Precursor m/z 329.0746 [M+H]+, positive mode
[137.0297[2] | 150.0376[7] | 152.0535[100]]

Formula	C12H16N4O3S2
Smiles	Cc1cnc(C(NS(=O)(=O)c2c(N)noc2C)C2CC2)s1
Name	3-amino-N-[cyclopropyl(5-methyl-1,3-thiazol-2-yl)methyl]-5-methyl-1,2-oxazole-4-sulfonamide
Instrument	Bruker timsTOF Pro 2
Collision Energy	20 eV
Ccs	168.5
